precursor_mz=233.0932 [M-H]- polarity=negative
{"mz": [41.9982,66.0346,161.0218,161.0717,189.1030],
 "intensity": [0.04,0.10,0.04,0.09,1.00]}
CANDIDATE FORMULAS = C12H14N2O3 (+0.1 ppm), C10H16F2N2S (+1.1 ppm), C6H15N6O2P (+4.6 ppm), C9H15FN2O4 (-4.7 ppm); 5 CHNOPSFCl formulas within 5 ppm
FORMULA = C12H14N2O3
PRECURSOR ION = C12H13N2O3-
SMILES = CC1(NC(=O)c2cccc(C(=O)O)n2)CCC1
INSTRUMENT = Orbitrap ID-X
COLLISION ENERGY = 30% (normalized)
